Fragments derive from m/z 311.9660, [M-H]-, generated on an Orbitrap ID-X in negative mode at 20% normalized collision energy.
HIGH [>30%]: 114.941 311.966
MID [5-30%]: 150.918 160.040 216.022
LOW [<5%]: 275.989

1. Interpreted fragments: 160.040 C9H6NO2-; 150.918 C4HCl2S-; 114.941 C4ClS-
2. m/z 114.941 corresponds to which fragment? C4ClS-
3. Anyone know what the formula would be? C13H9Cl2NO2S
4. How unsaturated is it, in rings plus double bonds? 9
5. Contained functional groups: amide, ketone, benzene ring, thiophene, aryl chloride
6. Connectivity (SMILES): CC(=O)c1ccc(NC(=O)c2cc(Cl)sc2Cl)cc1
